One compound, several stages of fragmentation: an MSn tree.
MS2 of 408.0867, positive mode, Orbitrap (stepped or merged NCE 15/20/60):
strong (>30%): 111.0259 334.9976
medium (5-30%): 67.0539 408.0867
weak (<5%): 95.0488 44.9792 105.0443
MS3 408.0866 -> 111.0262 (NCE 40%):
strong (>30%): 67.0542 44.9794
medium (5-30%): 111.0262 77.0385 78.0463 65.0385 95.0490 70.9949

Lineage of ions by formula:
C18H22N3O2S3+ -(C12H15N3O2S2)-> C6H7S+
Q: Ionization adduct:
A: [M+H]+
Q: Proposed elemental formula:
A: C18H21N3O2S3
Q: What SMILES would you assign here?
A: CCN(CC)C(=O)CSc1nc2ccsc2c(=O)n1CCc1cccs1
